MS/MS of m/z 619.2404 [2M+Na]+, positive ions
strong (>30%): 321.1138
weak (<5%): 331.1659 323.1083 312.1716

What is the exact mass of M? 298.1248
Chemical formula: C15H20ClFN2O
Fragment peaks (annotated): 321.1138 C15H20ClFN2NaO+
Which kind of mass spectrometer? Bruker timsTOF Pro 2
CE: 20/40 eV combined
Collision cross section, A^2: 255.8
